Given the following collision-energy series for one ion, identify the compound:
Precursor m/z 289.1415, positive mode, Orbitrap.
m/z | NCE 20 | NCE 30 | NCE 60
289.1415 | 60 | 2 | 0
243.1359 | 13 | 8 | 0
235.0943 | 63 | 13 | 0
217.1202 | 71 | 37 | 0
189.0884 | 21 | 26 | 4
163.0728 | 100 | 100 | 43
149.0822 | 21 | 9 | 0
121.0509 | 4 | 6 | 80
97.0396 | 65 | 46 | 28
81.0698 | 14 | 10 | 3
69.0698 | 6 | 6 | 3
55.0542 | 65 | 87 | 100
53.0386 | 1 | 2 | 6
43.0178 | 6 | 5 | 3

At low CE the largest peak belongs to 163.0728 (C6H7N6+); by high CE, 55.0542 (C4H7+) is largest.
Q: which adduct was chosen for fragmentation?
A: [M+H]+
Q: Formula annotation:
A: C13H16N6O2
Q: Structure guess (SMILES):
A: CC(OCC1CC1)C(=O)Nc1ncnn1-c1ncccn1
